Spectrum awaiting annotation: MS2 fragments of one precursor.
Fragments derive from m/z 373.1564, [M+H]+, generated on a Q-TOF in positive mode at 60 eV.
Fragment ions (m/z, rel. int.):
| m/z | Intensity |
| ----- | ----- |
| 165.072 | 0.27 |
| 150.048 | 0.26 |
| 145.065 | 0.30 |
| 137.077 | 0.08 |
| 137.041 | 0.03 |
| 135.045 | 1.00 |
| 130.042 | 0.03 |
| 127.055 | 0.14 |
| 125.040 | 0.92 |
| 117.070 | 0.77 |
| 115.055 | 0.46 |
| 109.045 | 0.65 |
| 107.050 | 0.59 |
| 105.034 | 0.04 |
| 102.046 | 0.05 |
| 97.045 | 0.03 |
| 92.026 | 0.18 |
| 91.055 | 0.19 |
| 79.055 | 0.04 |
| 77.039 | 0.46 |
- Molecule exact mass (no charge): 372.1485
- Annotated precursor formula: C20H22FN2O4+
- Chemical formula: C20H21FN2O4
- Structure, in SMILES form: N(C(=O)CNC(=O)c1cccc(OC)c1)C1CCCOc2c(F)cccc21
